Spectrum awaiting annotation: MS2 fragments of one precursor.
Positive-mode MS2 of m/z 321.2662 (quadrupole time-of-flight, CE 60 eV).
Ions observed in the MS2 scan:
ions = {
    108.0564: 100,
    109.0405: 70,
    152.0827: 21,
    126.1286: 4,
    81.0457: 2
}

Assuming [M+H]+, what neutral mass results? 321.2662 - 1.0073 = 320.2589 Da.
7 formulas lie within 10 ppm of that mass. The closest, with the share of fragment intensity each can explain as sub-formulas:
C15H33FN4O2 +0.5 ppm, 2%
C16H37N2O2P -1.1 ppm, 63%
C17H37ClN2O -1.6 ppm, 62%
C18H32N4O +4.1 ppm, 100%
C11H29FN10 +8.9 ppm, 12%
Taking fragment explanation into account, C18H32N4O ranks highest (+4.1 ppm; RDBE 5).
Fragment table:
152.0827 C7H10N3O+, loss of C11H23N
126.1286 C8H16N+, loss of C10H17N3O
109.0405 C5H5N2O+, loss of C13H28N2
108.0564 C5H6N3+, loss of C13H27NO
Compound: CCC(CC)n1nc(C(=O)NCCN2CCCCC2C)cc1C; Formula: C18H32N4O
